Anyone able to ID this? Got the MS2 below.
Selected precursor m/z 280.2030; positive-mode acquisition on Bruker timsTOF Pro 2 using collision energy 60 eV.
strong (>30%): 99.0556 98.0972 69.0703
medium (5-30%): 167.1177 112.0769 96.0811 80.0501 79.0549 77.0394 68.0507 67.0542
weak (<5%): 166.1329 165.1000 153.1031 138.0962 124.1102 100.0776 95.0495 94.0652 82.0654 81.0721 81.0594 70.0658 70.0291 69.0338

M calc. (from [M+H]+): 280.2030 - 1.0073 = 279.1957 Da
Searched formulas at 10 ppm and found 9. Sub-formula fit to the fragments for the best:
C8H25N9S +1.3 ppm, 55%
C15H25N3O2 +3.7 ppm, 96%
C10H23F2N7 -9.2 ppm, 55%
C8H22FN9O +9.3 ppm, 95%
Result: C15H25N3O2 explains the most MS/MS signal at +3.7 ppm, RDBE 5.
Interpreting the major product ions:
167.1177 C9H15N2O+, loss of C6H11NO
112.0769 C6H10NO+, loss of C9H16N2O
99.0556 C4H7N2O+, loss of C11H19NO
98.0972 C6H12N+, loss of C9H14N2O2
96.0811 C6H10N+, loss of C9H16N2O2
80.0501 C5H6N+, loss of C10H20N2O2
79.0549 C6H7+, loss of C9H19N3O2
69.0703 C5H9+, loss of C10H17N3O2
68.0507 C4H6N+, loss of C11H20N2O2
Structural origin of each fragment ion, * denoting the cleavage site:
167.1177 *CCC(CC*)CN1CCNC1=O
99.0556 *CN1CCNC1=O
98.0972 *CC1CCN(*)CC1
96.0811 *CC1CCN(*)CC1
Answer: C15H25N3O2, CC1(C(=O)N2CCC(CN3CCNC3=O)CC2)CCC1
